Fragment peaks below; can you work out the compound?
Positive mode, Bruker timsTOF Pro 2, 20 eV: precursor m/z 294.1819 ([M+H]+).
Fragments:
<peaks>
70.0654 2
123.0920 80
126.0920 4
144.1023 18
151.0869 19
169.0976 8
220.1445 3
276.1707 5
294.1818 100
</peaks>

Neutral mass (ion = [M+H]+): 294.1819 - 1.0073 = 293.1746 Da.
Only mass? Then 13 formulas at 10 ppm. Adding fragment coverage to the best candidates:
C8H23N9OS 0.0 ppm, 62%
C15H23N3O3 +2.3 ppm, 100%
C9H24N7O2P +5.8 ppm, 84%
C13H20FN7 -6.1 ppm, 59%
C8H20FN9O2 +7.6 ppm, 83%
The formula C15H23N3O3 best accounts for the observed fragments, at +2.3 ppm and RDBE 6.
Main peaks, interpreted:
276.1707 C15H22N3O2+, loss of water (H2O)
151.0869 C8H11N2O+, loss of C7H13NO2
144.1023 C7H14NO2+, loss of C8H10N2O
126.0920 C7H12NO+, loss of C8H12N2O2
123.0920 C7H11N2+, loss of C8H13NO3
Structural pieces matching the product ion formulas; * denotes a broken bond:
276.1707 *C(=O)C(C)CN(C(=O)Cc1c(C)nn(C)c1C)C1CC1
151.0869 *C(=O)Cc1c(C)nn(C)c1C
144.1023 *N(CC(C)C(=O)O)C1CC1
123.0920 *Cc1c(C)nn(C)c1C
Identified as 3-[N-cyclopropyl-2-(1,3,5-trimethyl-1H-pyrazol-4-yl)acetamido]-2-methylpropanoic acid (C15H23N3O3); SMILES: Cc1nn(C)c(C)c1CC(=O)N(CC(C)C(=O)O)C1CC1
